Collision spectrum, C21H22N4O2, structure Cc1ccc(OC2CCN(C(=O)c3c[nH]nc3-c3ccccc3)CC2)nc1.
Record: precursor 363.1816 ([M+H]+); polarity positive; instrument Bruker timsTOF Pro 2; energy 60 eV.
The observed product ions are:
77.0387 7 C6H5+
84.0806 2 C5H10N+
89.0388 3
92.0495 6 C6H6N+
110.0601 6 C6H8NO+
115.0543 5
116.0496 15 C8H6N+
128.0497 3 C9H6N+
130.0287 4
143.0603 3 C9H7N2+
144.0446 34 C9H6NO+
171.0556 100 C10H7N2O+
CCS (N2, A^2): 182.5
